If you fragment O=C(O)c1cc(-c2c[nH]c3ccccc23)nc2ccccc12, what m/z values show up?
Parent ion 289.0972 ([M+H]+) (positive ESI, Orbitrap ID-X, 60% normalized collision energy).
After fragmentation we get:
* ion 128.0494: 100
* ion 289.0970: 86
* ion 245.1071: 69
* ion 243.0915: 57
* ion 261.1020: 48
* ion 116.0494: 48
* ion 217.0885: 34
* ion 117.0572: 32
* ion 146.0600: 30
* ion 244.0994: 20
* ion 216.0808: 20
* ion 218.0964: 16
* ion 162.0549: 15
* ion 144.0443: 15
* ion 242.0837: 14
* ion 130.0287: 7
* ion 134.0600: 7
* ion 91.0542: 7
* ion 89.0385: 6
